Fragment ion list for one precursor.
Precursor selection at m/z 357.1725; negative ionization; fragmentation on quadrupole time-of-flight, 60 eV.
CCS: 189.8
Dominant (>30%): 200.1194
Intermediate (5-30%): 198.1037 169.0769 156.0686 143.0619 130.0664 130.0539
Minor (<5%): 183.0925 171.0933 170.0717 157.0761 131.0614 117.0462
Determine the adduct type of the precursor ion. [M-H]-. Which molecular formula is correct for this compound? C22H22N4O. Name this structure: 2-[1-(6-methyl-1H-indole-2-carbonyl)piperidin-4-yl]-1H-1,3-benzodiazole. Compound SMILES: Cc1ccc2cc(C(=O)N3CCC(c4nc5ccccc5[nH]4)CC3)[nH]c2c1.
